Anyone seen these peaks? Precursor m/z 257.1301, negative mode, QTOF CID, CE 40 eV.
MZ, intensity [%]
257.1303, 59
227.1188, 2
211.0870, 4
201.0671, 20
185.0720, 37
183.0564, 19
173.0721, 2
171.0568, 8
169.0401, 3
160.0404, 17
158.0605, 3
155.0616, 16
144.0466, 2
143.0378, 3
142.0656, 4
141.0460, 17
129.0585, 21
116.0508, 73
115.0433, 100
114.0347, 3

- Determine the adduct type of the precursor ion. [M-H]-
- If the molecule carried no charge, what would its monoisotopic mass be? 258.1368
- Identify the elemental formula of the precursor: C15H17N2O2-
- Top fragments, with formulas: 185.0720 C11H9N2O-, 116.0508 C8H6N-, 115.0433 C8H5N-
- Loss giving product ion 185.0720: C4H8O
- From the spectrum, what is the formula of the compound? C15H18N2O2
- Report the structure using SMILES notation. c1cc(C(=O)N2CCOCC2(C)C)c2cc[nH]c2c1
